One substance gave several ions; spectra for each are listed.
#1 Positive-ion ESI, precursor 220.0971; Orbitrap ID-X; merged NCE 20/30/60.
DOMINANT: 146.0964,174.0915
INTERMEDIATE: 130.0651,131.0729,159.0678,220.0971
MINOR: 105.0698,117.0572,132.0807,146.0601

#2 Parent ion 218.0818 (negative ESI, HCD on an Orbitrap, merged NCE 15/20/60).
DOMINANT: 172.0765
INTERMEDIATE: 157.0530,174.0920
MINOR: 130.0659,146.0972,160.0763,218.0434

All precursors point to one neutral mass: 219.0898 from 220.0971 as [M+H]+, 219.0891 from 218.0818 as [M-H]-.
Which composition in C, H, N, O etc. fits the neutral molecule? C12H13NO3
What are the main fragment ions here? from the [M+H]+ precursor, 174.0915 C11H12NO+; 159.0678 C10H9NO+; 146.0964 C10H12N+; 131.0729 C9H9N+; 130.0651 C9H8N+
2D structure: CN1C(=O)CC(C)(C(=O)O)c2ccccc21
